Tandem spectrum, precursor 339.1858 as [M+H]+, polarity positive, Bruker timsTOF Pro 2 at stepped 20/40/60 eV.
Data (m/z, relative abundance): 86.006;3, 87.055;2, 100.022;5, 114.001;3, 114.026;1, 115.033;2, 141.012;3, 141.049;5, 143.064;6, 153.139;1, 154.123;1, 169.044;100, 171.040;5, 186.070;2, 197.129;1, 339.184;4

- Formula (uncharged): C16H26N4O2S
- 2D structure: CCNc1nc(C)c(C(=O)NCCNC(=O)CC2CCCC2)s1
